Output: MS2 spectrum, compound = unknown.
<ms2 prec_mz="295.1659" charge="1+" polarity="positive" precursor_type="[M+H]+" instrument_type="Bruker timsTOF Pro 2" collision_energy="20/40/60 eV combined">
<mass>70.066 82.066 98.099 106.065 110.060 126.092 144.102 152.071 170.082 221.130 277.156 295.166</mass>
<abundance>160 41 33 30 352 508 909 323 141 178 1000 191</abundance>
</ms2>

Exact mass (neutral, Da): 294.1580
State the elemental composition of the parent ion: C15H23N2O4+
Write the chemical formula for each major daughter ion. 277.156 C15H21N2O3+; 144.102 C7H14NO2+; 126.092 C7H12NO+
Composition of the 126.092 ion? C7H12NO+
Identify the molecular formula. C15H22N2O4
DBE: 6
What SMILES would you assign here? Cc1noc(C)c1CCC(=O)N(CC(C)C(=O)O)C1CC1
